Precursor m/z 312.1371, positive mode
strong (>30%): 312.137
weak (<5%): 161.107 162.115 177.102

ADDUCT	[M+H]+
FORMULA	C14H21N3O3S
GROUPS	aniline nitrogen, sulfonamide, benzene ring, morpholine, pyrrolidine
SMILES	N1(c2ccc(S(=O)(=O)N3CCOCC3)cc2N)CCCC1
INSTRUMENT	Orbitrap ID-X
COLLISION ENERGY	NCE 20
